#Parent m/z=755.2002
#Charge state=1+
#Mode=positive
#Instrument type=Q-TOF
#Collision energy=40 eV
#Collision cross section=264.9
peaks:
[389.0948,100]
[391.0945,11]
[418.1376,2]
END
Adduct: [2M+Na]+
Formula: C17H19FN2O4S
Precursor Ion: C34H38F2N4NaO8S2+
